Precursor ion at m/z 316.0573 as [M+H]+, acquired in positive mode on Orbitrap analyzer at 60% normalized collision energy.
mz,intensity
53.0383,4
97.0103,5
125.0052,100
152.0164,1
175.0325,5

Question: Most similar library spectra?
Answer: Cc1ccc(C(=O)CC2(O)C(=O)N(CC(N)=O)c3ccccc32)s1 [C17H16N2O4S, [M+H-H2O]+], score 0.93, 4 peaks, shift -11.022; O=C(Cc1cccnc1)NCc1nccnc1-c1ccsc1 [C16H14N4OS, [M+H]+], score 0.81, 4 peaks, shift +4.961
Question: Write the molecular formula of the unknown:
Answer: C15H13N3OS2
Question: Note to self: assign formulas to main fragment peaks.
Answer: 175.0325 C9H7N2S+, 125.0052 C6H5OS+, 97.0103 C5H5S+
Question: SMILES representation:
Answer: Cc1ccc(C(=O)NCc2nccnc2-c2ccsc2)s1
